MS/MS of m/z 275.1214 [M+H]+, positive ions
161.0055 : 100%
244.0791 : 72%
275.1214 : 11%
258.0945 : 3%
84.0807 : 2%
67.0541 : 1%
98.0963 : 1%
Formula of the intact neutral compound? C15H18N2OS
Product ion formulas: 244.0791 C14H14NOS+; 161.0055 C9H5OS+
Structure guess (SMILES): CN(C(=O)c1cc2ccccc2s1)C(CN)C1CC1
Instrument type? Orbitrap ID-X
Which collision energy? NCE 20%
